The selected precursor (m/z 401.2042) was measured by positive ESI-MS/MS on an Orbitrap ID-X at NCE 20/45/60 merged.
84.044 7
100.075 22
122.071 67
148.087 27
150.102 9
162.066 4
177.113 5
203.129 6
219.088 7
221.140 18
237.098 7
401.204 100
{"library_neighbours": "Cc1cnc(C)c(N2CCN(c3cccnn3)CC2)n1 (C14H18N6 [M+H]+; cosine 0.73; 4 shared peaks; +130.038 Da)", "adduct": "[M+H]+", "neutral_mass": "400.1971", "formula": "C18H24N8O3", "smiles": "Cn1c(=O)c2c(ncn2CC(O)CN2CCN(c3ncccn3)CC2)n(C)c1=O"}
